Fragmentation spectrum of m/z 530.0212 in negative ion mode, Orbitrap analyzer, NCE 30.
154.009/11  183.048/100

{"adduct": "[M-H]-", "formula": "C23H18Cl2F3NO4S", "fragments": "183.048 C9H11O2S-", "smiles": "CCS(=O)(=O)c1ccc(CC(=O)Nc2cc(Cl)c(-c3ccccc3OC(F)(F)F)c(Cl)c2)cc1"}
